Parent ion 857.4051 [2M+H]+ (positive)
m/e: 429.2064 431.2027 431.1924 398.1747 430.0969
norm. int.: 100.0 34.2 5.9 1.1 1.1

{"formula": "C23H29ClN4O2", "rdbe": "11", "instrument": "Bruker timsTOF Pro 2", "collision_energy": "20 eV"}
